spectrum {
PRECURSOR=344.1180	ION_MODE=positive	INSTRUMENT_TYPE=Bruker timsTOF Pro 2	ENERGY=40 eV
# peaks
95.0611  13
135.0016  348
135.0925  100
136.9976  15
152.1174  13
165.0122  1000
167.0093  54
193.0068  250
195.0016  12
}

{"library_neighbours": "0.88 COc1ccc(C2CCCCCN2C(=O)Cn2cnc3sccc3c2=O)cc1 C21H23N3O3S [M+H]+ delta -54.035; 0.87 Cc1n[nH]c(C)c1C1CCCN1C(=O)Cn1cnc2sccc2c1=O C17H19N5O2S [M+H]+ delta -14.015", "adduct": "[M+H]+", "neutral_mass": "343.1103", "formula": "C16H17N5O2S", "smiles": "Cn1cc(C2CCCN2C(=O)Cn2cnc3sccc3c2=O)cn1"}
